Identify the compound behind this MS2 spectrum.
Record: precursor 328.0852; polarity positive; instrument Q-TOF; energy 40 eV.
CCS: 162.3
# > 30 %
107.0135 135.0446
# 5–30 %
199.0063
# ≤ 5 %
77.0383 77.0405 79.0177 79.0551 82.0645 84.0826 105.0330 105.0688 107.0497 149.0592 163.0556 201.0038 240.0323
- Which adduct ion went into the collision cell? [M+H]+
- Determine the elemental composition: C14H17NO6S
- Identify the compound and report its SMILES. O=C(O)CN(C1CCC1)S(=O)(=O)c1cccc2c1OCCO2
